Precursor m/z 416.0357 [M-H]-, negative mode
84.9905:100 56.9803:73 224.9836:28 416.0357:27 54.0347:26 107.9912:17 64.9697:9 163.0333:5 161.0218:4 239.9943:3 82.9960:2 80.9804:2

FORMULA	C16H14F3N3O3S2
SMILES	Cn1nc(-c2cccs2)cc1CNS(=O)(=O)c1ccc(OC(F)(F)F)cc1
INSTRUMENT	Orbitrap ID-X, MSn scans merged into one pseudo-MS2
COLLISION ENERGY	NCE 20/40/45/60 merged
